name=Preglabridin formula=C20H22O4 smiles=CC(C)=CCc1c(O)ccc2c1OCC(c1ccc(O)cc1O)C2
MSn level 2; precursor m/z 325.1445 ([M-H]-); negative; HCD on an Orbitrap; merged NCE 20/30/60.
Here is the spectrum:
(91.0549 127)
(109.0294 164)
(109.0656 64)
(121.0294 148)
(135.0451 382)
(147.0451 119)
(177.0918 141)
(189.0917 144)
(203.1073 427)
(215.1070 108)
(256.0730 66)
(325.1427 1000)
